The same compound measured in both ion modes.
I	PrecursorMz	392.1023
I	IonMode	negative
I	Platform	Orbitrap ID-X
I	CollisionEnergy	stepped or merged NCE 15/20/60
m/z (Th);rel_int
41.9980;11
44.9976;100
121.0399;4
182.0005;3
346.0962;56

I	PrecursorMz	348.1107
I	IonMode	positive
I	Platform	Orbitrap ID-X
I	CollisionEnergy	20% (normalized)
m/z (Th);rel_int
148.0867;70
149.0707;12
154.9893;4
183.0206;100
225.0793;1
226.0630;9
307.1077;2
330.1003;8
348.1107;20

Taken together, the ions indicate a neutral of 347.1041 from 392.1023 as [M+HCOO]-; 347.1034 from 348.1107 as [M+H]+.
1. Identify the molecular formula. C17H18ClN3O3
2. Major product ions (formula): from the [M+H]+ precursor, 330.1003 C17H17ClN3O2+, 226.0630 C11H13ClNO2+, 183.0206 C9H8ClO2+, 149.0707 C8H9N2O+, 148.0867 C8H10N3+
3. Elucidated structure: CCOc1ccc(C(=O)NCCNC(=O)c2ccccn2)cc1Cl
